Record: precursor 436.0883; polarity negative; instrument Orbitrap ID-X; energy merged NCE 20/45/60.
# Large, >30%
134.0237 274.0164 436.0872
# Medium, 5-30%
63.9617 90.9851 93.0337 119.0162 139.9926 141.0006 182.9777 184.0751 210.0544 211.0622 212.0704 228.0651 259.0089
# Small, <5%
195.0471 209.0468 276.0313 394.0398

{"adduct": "[M-H]-", "neutral_mass": "437.0967", "formula": "C20H23NO6S2", "precursor_ion": "C20H22NO6S2-", "smiles": "CC(C)Oc1ccccc1NC(=O)c1ccc(S(=O)(=O)C2CCS(=O)(=O)C2)cc1"}
